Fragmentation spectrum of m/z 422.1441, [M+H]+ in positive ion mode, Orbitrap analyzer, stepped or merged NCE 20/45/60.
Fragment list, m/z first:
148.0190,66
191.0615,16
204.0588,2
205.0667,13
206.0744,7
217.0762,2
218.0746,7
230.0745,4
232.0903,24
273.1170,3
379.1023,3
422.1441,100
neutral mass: 421.1373
fragments: 232.0903 C12H14N3S+, 218.0746 C11H12N3S+, 205.0667 C10H11N3S+, 191.0615 C10H8FN2O+, 148.0190 C8H3FNO+
formula: C22H20FN5OS
rdbe: 15
groups: amide; aniline nitrogen; nitrile; benzene ring; pyridine; piperazine; thiazole
name: 4-({4-[5-(4-ETHYL-1,3-THIAZOL-2-YL)-2-PYRIDYL]PIPERAZINO}CARBONYL)-3-FLUOROBENZONITRILE
smiles: s1cc(CC)nc1-c1ccc(N2CCN(C(=O)c3ccc(C#N)cc3F)CC2)nc1
